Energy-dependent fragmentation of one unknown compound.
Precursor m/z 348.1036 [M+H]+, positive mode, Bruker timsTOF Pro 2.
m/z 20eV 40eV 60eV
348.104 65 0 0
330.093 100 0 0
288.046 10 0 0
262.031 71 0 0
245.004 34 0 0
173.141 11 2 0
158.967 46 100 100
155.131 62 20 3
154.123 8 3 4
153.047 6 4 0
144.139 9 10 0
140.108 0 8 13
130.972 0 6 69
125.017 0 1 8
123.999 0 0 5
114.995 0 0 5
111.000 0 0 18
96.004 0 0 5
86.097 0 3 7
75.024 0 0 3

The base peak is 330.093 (C15H21ClNO3S+) when the collision energy is low and 158.967 (C6H4ClOS+) when it is high.
What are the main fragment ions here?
330.093 C15H21ClNO3S+, 262.031 C10H13ClNO3S+, 245.004 C10H10ClO3S+, 173.141 C9H19NO2+, 158.967 C6H4ClOS+, 155.131 C9H17NO+, 140.108 C8H14NO+, 130.972 C5H4ClS+
Composition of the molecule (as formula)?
C15H22ClNO4S
Molecular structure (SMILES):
CC(CO)C(C)NC(=O)C(C)(C)S(=O)(=O)c1ccc(Cl)cc1
